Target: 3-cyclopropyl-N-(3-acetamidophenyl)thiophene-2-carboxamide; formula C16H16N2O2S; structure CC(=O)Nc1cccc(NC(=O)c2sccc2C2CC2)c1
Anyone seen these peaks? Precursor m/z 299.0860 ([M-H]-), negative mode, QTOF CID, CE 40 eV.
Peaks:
medium (5-30%):
122.020 [C7H6S-]
strong (30-100%):
133.041 [C7H5N2O-]	123.028 [C7H7S-]	175.051 [C9H7N2O2-]
Ion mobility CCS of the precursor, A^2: 176.2
